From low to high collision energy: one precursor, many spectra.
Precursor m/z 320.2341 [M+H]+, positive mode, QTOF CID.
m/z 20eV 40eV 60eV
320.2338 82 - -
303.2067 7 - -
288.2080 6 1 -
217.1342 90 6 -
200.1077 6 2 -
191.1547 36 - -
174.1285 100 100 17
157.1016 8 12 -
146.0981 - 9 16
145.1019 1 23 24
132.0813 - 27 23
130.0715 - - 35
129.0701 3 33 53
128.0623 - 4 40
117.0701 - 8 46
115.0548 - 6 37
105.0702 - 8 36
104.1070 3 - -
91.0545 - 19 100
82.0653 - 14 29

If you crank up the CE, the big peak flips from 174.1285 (C12H16N+) to 91.0545 (C7H7+).
Annotate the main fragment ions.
217.1342 C13H17N2O+, 191.1547 C12H19N2+, 174.1285 C12H16N+, 157.1016 C12H13+, 146.0981 C10H12N+, 145.1019 C11H13+, 132.0813 C9H10N+, 129.0701 C10H9+
Which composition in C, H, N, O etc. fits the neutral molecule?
C18H29N3O2
Candidate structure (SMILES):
CCC(COC)NC(=O)N1CCC(CN)(c2ccccc2)CC1
Identify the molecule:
4-(aminomethyl)-N-(1-methoxybutan-2-yl)-4-phenylpiperidine-1-carboxamide
